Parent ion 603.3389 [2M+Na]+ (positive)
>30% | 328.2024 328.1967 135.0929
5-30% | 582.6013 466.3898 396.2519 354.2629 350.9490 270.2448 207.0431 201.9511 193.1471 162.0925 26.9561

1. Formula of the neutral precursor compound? C15H22N4O2
2. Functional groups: amide; secondary amine; pyrrolidine; pyrazole
3. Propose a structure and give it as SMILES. Cn1nc(CNC(=O)C23CNCC2COC3)cc1C1CC1
4. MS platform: Bruker timsTOF Pro 2
5. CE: 60 eV
6. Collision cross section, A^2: 244.5
